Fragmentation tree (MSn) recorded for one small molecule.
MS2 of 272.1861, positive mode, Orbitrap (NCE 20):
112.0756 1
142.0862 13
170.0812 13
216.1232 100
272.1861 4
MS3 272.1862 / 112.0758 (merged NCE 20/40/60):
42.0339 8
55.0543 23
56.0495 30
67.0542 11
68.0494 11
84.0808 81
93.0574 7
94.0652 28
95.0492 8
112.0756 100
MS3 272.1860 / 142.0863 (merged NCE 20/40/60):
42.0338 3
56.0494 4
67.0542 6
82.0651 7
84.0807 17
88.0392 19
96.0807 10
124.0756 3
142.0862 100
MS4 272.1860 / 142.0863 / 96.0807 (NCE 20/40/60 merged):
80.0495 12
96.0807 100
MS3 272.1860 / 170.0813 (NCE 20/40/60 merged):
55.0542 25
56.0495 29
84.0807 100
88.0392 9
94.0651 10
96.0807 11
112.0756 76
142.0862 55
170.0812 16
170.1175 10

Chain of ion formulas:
C14H26NO4+, minus C8H16O3 gives C6H10NO+
C14H26NO4+, minus C7H14O2 gives C7H12NO2+, minus CH2O2 gives C6H10N+
C14H26NO4+, minus C6H14O gives C8H12NO3+
1. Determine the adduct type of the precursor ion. [M+H]+
2. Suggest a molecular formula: C14H25NO4
3. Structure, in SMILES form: CCOC(=O)C1CCN(C(=O)COC(C)CC)CC1
